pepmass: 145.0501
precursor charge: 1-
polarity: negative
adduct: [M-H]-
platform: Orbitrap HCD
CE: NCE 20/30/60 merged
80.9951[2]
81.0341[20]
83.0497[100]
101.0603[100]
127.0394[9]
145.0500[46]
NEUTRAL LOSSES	H2O (water) to 127.0394, CO2 (carbon dioxide) to 101.0603
FORMULA	C6H10O4
NAME	adipic acid
SMILES	O=C(O)CCCCC(=O)O
